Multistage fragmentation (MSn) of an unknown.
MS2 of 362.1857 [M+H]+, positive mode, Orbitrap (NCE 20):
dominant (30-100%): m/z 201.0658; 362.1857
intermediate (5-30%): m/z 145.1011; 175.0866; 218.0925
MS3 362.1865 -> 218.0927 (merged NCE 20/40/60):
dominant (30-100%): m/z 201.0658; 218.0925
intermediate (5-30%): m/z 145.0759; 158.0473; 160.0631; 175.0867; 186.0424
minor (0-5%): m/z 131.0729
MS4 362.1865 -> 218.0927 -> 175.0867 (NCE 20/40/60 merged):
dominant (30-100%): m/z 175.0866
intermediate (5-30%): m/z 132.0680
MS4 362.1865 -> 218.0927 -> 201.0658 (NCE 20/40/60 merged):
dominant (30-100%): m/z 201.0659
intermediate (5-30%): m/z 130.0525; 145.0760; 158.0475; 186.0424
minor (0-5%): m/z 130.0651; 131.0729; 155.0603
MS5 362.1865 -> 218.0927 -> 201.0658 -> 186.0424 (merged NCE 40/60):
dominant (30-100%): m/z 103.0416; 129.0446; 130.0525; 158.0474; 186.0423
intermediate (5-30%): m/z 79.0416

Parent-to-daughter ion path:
C22H24N3O2+ -(C11H12)-> C11H12N3O2+ -(CHNO)-> C10H11N2O+
C22H24N3O2+ -(C11H12)-> C11H12N3O2+ -(H3N)-> C11H9N2O2+ -(CH3)-> C10H6N2O2+
{"formula": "C22H23N3O2", "smiles": "Cn1c(=O)ccc2ccc(NC(=O)NC3(C)CCCc4ccccc43)cc21"}
